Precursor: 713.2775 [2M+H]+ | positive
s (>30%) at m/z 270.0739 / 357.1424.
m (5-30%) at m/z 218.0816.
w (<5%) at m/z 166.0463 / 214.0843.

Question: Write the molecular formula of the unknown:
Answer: C17H19F3N2O3
Question: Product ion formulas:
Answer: 357.1424 C17H20F3N2O3+, 270.0739 C13H11F3NO2+, 218.0816 C12H12NO3+
Question: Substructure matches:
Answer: amide, benzene ring, morpholine, pyrrolidine, trifluoromethyl
Question: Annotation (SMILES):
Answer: O=C(c1ccc(C(=O)N2CCC(C(F)(F)F)C2)cc1)N1CCOCC1
Question: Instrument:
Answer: Bruker timsTOF Pro 2
Question: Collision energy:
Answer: 60 eV
Question: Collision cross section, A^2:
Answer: 263.7
